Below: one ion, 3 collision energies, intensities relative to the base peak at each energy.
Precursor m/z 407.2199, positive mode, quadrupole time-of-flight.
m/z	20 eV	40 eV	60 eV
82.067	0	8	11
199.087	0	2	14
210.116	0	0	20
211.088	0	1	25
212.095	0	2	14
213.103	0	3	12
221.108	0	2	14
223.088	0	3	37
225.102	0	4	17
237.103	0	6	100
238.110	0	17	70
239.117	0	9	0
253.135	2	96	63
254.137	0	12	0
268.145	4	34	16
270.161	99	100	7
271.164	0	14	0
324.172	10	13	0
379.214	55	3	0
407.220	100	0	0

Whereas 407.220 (C22H27N6O2+) is the most intense fragment under gentle conditions, 237.103 (C15H13N2O+) prevails under harsh ones.
Question: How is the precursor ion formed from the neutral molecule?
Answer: [M+H]+
Question: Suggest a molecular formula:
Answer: C22H26N6O2
Question: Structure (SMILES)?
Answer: COc1ccccc1-c1ccnc(C2CCN(C(=O)CCCc3c[nH]nn3)CC2)n1
Question: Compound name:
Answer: 1-{4-[4-(2-methoxyphenyl)pyrimidin-2-yl]piperidin-1-yl}-4-(1H-1,2,3-triazol-4-yl)butan-1-one
